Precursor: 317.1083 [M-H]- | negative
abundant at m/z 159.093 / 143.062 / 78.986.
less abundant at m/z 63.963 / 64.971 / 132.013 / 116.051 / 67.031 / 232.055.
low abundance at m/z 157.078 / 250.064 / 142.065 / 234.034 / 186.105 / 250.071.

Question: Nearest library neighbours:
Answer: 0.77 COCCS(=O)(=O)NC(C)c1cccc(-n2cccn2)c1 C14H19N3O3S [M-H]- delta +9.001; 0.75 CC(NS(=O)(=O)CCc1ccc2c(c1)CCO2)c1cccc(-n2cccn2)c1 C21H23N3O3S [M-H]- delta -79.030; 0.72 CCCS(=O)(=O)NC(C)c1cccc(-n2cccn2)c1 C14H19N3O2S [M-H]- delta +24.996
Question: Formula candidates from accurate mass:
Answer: C15H18N4O2S (+1.7 ppm), C7H14F4N8O2 (-6.3 ppm), C8H18F3N6O2P (-7.9 ppm), C9H18ClF3N6O (-8.5 ppm), C12H20Cl2N6 (+9.2 ppm); 58 CHNOPSFCl formulas within 10 ppm
Question: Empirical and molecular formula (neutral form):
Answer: C15H18N4O2S
Question: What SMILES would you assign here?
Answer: CC(NS(=O)(=O)CCCC#N)c1cccc(-n2cccn2)c1
Question: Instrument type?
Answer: Bruker timsTOF Pro 2
Question: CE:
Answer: 40 eV
Question: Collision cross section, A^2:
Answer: 176.1
